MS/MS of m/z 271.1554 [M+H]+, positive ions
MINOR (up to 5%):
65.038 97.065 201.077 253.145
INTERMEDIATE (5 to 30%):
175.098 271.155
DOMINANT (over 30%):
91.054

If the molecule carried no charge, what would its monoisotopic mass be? 270.1481. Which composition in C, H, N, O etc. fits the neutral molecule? C15H18N4O. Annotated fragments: 175.098 C9H11N4+, 91.054 C7H7+, 65.038 C5H5+. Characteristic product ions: 91.054 = benzyl/tropylium. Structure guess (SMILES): c1cccc(Cn2cnc(NC(=O)C3CC3(C)C)n2)c1. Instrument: Orbitrap ID-X. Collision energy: NCE 20/30/60 merged.
